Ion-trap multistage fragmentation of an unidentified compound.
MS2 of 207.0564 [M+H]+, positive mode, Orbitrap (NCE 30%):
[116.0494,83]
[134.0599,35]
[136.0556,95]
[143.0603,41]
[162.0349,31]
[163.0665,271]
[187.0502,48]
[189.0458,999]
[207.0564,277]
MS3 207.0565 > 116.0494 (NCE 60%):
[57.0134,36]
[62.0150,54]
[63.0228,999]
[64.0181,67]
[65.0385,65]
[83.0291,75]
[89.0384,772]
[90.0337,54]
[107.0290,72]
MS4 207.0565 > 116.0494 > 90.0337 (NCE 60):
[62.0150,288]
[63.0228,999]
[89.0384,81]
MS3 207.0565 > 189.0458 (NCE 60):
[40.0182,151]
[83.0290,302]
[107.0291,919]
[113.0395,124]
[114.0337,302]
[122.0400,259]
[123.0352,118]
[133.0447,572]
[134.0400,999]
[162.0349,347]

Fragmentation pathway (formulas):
C10H8FN2O2+ -(H2O)-> C10H6FN2O+
Formula	C10H7FN2O2
Smiles	O=C(O)c1cn[nH]c1-c1ccccc1F
Name	3-(2-FLUOROPHENYL)-1H-PYRAZOLE-4-CARBOXYLIC ACID
